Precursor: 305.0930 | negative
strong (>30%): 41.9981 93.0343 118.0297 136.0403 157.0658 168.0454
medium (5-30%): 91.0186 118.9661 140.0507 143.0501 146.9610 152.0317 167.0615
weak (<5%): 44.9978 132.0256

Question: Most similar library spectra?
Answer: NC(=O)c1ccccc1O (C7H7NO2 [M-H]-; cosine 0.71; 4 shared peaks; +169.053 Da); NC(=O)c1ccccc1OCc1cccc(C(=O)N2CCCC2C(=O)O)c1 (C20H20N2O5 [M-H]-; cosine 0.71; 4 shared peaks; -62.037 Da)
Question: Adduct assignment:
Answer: [M-H]-
Question: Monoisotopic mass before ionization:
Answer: 306.1004
Question: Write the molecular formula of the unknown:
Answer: C18H14N2O3
Question: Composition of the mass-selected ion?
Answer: C18H13N2O3-
Question: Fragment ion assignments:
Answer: 168.0454 C11H6NO-; 136.0403 C7H6NO2-; 118.0297 C7H4NO-; 93.0343 C6H5O-; 41.9981 CNO-
Question: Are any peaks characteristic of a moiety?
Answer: 41.9981 = cyanate
Question: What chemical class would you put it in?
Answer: Benzenoids > Naphthalenes > Naphthols and derivatives
Question: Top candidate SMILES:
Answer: O=C(NN=Cc1c(O)ccc2ccccc12)c1ccccc1O
Question: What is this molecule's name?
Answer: HNASH
Question: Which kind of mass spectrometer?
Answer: Orbitrap ID-X
Question: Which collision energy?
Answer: NCE 60%
